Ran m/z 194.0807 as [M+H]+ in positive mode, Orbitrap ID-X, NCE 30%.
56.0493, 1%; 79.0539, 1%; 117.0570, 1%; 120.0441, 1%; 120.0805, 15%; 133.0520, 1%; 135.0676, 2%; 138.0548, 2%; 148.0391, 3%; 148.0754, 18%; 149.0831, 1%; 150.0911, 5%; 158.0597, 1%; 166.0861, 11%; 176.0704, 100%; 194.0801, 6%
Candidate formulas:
C8H13F2NS (-1.3 ppm), C5H12ClN5O (+2.0 ppm), C10H11NO3 (-2.4 ppm)
Neutral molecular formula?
C10H11NO3
Q: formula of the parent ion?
C10H12NO3+
Annotate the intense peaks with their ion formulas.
176.0704 C10H10NO2+, 166.0861 C9H12NO2+, 150.0911 C9H12NO+, 148.0754 C9H10NO+, 120.0805 C8H10N+
From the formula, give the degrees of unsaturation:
6
Structure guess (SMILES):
CN1CCOc2c(C(=O)O)cccc21
